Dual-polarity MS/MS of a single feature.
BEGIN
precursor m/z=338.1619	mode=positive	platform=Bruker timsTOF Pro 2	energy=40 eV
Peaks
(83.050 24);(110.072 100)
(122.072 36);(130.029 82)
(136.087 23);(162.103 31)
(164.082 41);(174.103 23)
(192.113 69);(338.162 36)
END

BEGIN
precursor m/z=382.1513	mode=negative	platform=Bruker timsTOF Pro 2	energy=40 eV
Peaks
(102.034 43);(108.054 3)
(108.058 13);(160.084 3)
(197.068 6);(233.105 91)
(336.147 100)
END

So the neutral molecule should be 337.1546 from 338.1619 as [M+H]+, 337.1531 from 382.1513 as [M+HCOO]-.
{"formula": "C18H19N5O2", "fragments": "from the [M+H]+ precursor, 192.113 C10H14N3O+, 164.082 C8H10N3O+, 130.029 C8H4NO+, 122.072 C6H8N3+, 110.072 C5H8N3+", "smiles": "Cc1nccc(NC2COCCC2NC(=O)c2ccc(C#N)cc2)n1"}
